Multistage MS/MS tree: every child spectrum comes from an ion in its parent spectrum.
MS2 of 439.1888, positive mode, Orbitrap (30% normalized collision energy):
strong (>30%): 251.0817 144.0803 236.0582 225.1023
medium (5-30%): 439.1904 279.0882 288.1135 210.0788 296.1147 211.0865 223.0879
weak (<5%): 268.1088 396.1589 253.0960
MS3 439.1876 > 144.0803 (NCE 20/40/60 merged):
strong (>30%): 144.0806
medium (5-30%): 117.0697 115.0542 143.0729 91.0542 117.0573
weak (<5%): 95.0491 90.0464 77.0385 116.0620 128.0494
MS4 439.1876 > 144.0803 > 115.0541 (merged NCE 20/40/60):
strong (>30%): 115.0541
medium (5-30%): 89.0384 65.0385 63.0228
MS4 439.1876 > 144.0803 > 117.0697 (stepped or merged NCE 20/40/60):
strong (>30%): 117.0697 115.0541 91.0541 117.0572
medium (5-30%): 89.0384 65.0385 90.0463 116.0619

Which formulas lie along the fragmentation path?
C25H23N6O2+ -(C15H13N5O2)-> C10H10N+ -(CH3N)-> C9H7+
C25H23N6O2+ -(C15H13N5O2)-> C10H10N+ -(CHN)-> C9H9+
adduct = [M+H]+
formula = C25H22N6O2
smiles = O(C)c1ccccc1-n1nnc(C(=O)NCCc2c[nH]c3ccccc23)c1-c1ccccn1
